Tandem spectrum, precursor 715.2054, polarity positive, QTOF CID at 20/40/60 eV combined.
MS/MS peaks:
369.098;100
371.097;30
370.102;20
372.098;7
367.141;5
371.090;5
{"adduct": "[2M+Na]+", "formula": "C18H19ClN2O3"}
